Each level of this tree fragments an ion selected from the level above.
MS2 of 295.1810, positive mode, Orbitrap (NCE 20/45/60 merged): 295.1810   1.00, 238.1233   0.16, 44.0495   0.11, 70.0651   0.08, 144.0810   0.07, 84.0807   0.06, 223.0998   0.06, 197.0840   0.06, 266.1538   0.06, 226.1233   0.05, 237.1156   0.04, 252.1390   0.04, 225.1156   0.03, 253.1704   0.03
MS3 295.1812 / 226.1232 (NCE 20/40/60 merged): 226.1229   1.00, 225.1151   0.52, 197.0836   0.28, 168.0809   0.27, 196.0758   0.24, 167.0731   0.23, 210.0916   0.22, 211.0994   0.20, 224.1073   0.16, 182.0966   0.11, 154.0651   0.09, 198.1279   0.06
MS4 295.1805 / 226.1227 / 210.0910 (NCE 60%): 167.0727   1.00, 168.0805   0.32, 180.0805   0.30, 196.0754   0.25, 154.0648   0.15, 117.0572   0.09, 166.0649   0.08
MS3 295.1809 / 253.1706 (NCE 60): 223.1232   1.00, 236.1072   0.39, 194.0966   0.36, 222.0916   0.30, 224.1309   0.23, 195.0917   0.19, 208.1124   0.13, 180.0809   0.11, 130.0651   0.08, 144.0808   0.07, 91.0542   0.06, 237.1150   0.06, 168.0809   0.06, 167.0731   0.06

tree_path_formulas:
C19H23N2O+, minus C4H7N gives C15H16NO+, minus CH4 gives C14H12NO+
C19H23N2O+, minus C2H2O gives C17H21N2+
Q: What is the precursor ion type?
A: [M+H]+
Q: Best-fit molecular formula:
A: C19H22N2O
Q: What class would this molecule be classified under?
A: Alkaloids and derivatives > Eburnan-type alkaloids
Q: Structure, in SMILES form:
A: CCC12CCCN3CCc4c(n(c5ccccc45)C(=O)C1)C32
Q: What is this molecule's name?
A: eburnamonine
Q: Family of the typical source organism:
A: Apocynaceae
